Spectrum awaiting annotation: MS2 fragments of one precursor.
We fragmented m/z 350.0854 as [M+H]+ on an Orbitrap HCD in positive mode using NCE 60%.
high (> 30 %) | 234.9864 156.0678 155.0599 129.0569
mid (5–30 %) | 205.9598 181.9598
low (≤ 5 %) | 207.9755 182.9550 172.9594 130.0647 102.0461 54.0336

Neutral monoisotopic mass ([M+H]+): 350.0854 - 1.0073 = 349.0781 Da
The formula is C16H20BrN3O (-2.4 ppm, RDBE 8).
Major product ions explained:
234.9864 C10H8BrN2+, loss of C6H13NO
205.9598 C9H5BrN+, loss of C7H16N2O
156.0678 C10H8N2+, loss of C6H13BrNO
155.0599 C10H7N2+, loss of C6H14BrNO
54.0336 C3H4N+, loss of C13H17BrN2O
Which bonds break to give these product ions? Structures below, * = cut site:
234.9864 *Cc1cnn(-c2ccc(Br)cc2)c1
156.0678 *Cc1cnn(-c2ccc(*)cc2)c1
155.0599 *Cc1cnn(-c2ccc(*)cc2)c1
Match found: C16H20BrN3O / CCC1CN(Cc2cnn(-c3ccc(Br)cc3)c2)CC1O
